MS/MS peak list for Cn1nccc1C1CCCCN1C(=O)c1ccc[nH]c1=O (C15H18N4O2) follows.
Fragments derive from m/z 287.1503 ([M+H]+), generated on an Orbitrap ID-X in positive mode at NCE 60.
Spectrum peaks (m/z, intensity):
#Mass|Rel. Int. %
140.0339|100
112.0390|40
95.0600|39
149.1070|29
122.0233|16
67.0539|11
121.0756|9
83.0600|8
84.0804|6
94.0648|6
108.0804|5
70.0648|5
